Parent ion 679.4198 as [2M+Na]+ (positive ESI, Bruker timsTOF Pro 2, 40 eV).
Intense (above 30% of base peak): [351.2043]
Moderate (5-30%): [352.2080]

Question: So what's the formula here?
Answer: C20H28N2O2
Question: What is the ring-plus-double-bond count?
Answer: 8
